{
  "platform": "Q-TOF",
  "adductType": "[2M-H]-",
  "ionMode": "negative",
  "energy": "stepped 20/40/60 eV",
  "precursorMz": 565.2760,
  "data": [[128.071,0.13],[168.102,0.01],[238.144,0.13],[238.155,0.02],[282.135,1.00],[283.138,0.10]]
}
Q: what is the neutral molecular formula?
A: C14H21NO5
Q: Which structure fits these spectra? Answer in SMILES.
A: O=C(COCC1CC1)N1CC2COCCC2(C(=O)O)C1
